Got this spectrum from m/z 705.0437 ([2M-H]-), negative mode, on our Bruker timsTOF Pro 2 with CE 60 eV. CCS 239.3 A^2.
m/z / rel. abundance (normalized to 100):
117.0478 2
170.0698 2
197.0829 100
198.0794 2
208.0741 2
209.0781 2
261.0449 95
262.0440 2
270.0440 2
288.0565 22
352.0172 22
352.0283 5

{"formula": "C12H11N5O4S2", "precursor_ion": "C24H21N10O8S4-", "rdbe": "10", "smiles": "NS(=O)(=O)c1ccc(S(=O)(=O)Nc2ccc3nncn3c2)cc1"}
